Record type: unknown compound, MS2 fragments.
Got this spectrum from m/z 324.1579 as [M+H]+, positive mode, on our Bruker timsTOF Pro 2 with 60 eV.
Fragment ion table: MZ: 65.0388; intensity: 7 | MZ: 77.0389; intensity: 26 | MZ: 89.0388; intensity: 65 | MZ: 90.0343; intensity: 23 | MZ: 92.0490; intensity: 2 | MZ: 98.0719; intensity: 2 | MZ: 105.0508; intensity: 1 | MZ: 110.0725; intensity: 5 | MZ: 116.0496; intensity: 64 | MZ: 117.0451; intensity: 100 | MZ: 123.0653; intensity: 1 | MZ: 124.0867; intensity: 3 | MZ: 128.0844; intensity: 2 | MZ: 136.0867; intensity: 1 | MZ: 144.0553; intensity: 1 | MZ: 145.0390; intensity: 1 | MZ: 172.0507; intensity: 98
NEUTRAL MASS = 323.1495
PRECURSOR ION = C16H18N7O+
FRAGMENTS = 172.0507 C9H6N3O+, 124.0867 C6H10N3+, 117.0451 C7H5N2+, 110.0725 C5H8N3+, 77.0389 C6H5+
DIAGNOSTIC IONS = 77.0389 = phenyl
FORMULA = C16H17N7O
RDBE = 12
GROUPS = amide, benzene ring
SMILES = CCc1nnc2n1CCN(C(=O)c1cnn(-c3ccccc3)n1)C2
